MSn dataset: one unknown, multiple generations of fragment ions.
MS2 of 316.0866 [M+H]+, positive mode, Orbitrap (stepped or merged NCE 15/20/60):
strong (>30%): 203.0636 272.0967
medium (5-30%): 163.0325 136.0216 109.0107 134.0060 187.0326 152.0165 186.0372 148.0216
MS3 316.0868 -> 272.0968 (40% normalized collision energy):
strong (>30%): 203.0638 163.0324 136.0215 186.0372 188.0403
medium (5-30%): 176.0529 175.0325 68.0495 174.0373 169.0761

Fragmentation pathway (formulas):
C14H14N5O2S+ -(CO2)-> C13H14N5S+
FORMULA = C14H13N5O2S
SMILES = O=C(O)c1cn(C2CCN(c3nc4ccccc4s3)C2)nn1
